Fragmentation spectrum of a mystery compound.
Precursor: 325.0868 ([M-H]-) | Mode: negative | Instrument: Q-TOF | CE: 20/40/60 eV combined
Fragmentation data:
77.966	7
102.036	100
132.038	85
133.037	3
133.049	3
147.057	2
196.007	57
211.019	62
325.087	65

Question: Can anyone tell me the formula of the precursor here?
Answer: C14H17N2O5S-
Question: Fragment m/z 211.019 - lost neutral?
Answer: C6H10O2
Question: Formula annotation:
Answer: C14H18N2O5S
Question: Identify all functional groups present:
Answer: carboxylic acid, methoxy, nitrile, sulfonamide, benzene ring
Question: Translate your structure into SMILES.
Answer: COc1cc(C#N)ccc1S(=O)(=O)NC(CC(C)C)C(=O)O
